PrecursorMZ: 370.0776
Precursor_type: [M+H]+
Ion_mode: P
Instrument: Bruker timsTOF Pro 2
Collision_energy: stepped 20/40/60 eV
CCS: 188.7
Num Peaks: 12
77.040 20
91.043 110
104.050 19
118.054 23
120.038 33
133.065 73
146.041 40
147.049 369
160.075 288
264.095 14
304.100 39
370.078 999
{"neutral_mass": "369.0696", "formula": "C17H12FN5O2S", "name": "6-fluoro-N-(1-phenyl-1H-1,2,4-triazol-3-yl)quinoline-3-sulfonamide", "smiles": "O=S(=O)(Nc1ncn(-c2ccccc2)n1)c1cnc2ccc(F)cc2c1"}
